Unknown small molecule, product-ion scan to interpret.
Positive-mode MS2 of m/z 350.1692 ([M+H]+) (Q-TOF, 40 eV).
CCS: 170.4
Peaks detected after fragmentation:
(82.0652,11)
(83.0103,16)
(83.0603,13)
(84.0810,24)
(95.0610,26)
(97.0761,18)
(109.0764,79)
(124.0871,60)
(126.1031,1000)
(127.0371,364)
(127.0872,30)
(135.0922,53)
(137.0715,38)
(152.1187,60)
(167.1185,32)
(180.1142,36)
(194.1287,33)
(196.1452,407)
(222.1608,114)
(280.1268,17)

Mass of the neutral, [M+H]+ basis: 350.1692 - 1.0073 = 349.1619 Da
Mass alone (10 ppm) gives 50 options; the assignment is C15H22F3N3O3, error +1.7 ppm, RDBE 5.
Assigned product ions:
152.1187 C8H14N3+, loss of C7H9F3O3
127.0371 C4H6F3O+, loss of C11H17N3O2
126.1031 C6H12N3+, loss of C9H11F3O3
124.0871 C6H10N3+, loss of C9H13F3O3
109.0764 C6H9N2+, loss of C9H14F3NO3
Candidate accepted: CC(OCC(F)(F)F)C(=O)N1CCCC(c2noc(C(C)C)n2)C1, C15H22F3N3O3.
